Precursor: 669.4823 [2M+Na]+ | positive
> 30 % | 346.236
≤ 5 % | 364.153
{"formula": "C19H33NO3", "rdbe": "4", "instrument": "Bruker timsTOF Pro 2", "collision_energy": "stepped 20/40/60 eV", "ccs": "259.8"}
